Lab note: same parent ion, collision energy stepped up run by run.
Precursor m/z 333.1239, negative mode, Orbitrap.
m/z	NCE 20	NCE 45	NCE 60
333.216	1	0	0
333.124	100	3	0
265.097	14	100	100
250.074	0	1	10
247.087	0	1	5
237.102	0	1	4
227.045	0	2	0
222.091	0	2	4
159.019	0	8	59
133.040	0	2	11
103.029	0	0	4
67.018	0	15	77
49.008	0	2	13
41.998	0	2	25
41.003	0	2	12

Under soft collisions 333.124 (C20H17N2O3-) leads; under hard collisions 265.097 (C16H13N2O2-) leads.
{"adduct": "[M-H]-", "fragments": "265.097 C16H13N2O2-, 250.074 C15H10N2O2-, 159.019 C8H3N2O2-, 133.040 C7H5N2O-, 67.018 C4H3O-, 49.008 C4H-, 41.998 CNO-", "formula": "C20H18N2O3", "smiles": "CCc1ccc(C(=O)Nc2cccc(NC(=O)c3ccco3)c2)cc1"}
